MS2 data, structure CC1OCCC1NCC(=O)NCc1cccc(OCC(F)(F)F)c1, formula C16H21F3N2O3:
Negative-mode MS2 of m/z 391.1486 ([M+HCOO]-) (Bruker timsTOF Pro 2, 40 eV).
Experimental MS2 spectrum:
Mass | Abund
135.0250 | 101
148.0394 | 39
162.0361 | 55
164.0525 | 42
184.0582 | 51
281.1112 | 26
295.1260 | 126
305.1304 | 196
325.1370 | 999
345.1431 | 203
CCS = 184.6
